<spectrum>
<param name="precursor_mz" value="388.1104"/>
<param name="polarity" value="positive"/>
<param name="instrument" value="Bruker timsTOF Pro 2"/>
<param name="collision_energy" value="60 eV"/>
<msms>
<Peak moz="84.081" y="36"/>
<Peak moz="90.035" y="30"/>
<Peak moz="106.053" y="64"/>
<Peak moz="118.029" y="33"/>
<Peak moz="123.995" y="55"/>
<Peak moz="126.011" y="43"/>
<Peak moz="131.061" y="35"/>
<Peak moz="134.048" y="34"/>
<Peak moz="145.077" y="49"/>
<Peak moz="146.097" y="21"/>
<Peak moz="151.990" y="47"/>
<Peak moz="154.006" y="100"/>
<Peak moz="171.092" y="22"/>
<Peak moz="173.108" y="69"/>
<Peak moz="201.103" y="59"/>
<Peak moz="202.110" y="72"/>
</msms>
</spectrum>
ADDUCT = [M+H]+
NEUTRAL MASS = 387.1020
FORMULA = C16H22ClN3O4S
PRECURSOR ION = C16H23ClN3O4S+
FRAGMENTS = 201.103 C12H13N2O+; 173.108 C11H13N2+; 154.006 C7H5ClNO+; 151.990 C7H3ClNO+; 126.011 C6H5ClN+; 123.995 C6H3ClN+; 118.029 C7H4NO+; 84.081 C5H10N+
DIAGNOSTIC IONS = 84.081 = tetrahydropyridinium (piperidine type)
GROUPS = amide; methoxy; aniline nitrogen; sulfonamide; benzene ring; piperidine; aryl chloride
SMILES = COC1CN(S(=O)(=O)Nc2ccc(C(=O)N3CCCCC3)c(Cl)c2)C1
